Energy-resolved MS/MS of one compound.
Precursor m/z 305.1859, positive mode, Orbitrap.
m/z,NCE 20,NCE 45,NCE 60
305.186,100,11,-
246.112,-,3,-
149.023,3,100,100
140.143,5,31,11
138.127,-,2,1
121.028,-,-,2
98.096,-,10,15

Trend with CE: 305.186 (C17H25N2O3+) dominant early, 149.023 (C8H5O3+) dominant late.
Name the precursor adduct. [M+H]+. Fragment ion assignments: 149.023 C8H5O3+, 140.143 C9H18N+, 98.096 C6H12N+. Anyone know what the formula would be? C17H24N2O3. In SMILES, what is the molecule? CC(C)N1CCC(CNC(=O)c2ccc3c(c2)OCO3)CC1.
